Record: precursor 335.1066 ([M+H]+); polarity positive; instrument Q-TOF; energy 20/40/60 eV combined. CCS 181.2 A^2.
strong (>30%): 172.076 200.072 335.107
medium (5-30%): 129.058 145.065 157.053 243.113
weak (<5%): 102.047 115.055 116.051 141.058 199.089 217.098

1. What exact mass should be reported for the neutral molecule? 334.0987
2. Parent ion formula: C16H19N2O4S+
3. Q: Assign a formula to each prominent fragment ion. 243.113 C14H15N2O2+, 200.072 C12H10NO2+, 172.076 C11H10NO+
4. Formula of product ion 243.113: C14H15N2O2+
5. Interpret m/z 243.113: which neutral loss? C2H4O2S
6. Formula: C16H18N2O4S
7. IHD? 9
8. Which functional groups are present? amide, methoxy, benzene ring, pyridine
9. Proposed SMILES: COc1ccc2cc(C(=O)NC3CCS(=O)(=O)C3)c(C)nc2c1
